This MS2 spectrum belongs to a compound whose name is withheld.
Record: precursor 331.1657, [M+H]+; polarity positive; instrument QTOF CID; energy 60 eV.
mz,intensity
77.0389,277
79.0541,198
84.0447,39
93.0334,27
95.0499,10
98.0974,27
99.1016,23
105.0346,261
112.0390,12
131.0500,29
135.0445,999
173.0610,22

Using [M+H]+, the arithmetic 331.1657 - 1.0073 gives 330.1584 Da for M.
Within 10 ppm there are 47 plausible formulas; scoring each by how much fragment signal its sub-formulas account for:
C11H22N8O2S -0.7 ppm, 98%
C18H22N2O4 +1.4 ppm, 99%
C12H23N6O3P +4.5 ppm, 98%
C16H19FN6O -6.1 ppm, 99%
Rather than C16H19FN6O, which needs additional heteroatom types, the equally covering C18H22N2O4 is selected (+1.4 ppm, RDBE 9).
Candidate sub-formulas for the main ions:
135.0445 C8H7O2+, loss of C10H16N2O2
105.0346 C7H5O+, loss of C11H18N2O3
84.0447 C4H6NO+, loss of C14H17NO3
79.0541 C6H7+, loss of C12H16N2O4
77.0389 C6H5+, loss of C12H18N2O4; phenyl
Each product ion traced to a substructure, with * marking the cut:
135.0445 *Cc1cccc2c1OCO2
84.0447 *C1CC(=O)N(*)C1
These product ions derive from c1cc(CNC(=O)C2CC(=O)N(C3CCCC3)C2)c2c(c1)OCO2, molecular formula C18H22N2O4.
